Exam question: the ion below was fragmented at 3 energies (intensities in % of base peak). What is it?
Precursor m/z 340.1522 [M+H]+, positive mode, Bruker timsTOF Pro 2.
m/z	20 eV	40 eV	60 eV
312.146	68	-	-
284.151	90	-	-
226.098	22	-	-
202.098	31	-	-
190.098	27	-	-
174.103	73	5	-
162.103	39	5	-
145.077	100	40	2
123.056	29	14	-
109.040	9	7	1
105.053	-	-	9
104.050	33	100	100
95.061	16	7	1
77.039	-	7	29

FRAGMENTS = 123.056 C6H7N2O+; 95.061 C5H7N2+; 77.039 C6H5+
FORMULA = C16H17N7O2
SMILES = CC(C(=O)NCc1nc(C2CC2)no1)n1nnc(-c2ccccc2)n1
